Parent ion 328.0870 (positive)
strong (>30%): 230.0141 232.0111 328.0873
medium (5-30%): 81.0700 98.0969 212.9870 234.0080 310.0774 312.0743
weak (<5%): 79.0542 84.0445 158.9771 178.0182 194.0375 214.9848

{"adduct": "[M+H]+", "formula": "C16H19Cl2NO2", "name": "2-(2,4-dichlorophenyl)-N-(4-hydroxycyclohexyl)cyclopropane-1-carboxamide", "smiles": "O=C(NC1CCC(O)CC1)C1CC1c1ccc(Cl)cc1Cl", "instrument": "Bruker timsTOF Pro 2", "collision_energy": "20 eV", "ccs": "179.2"}
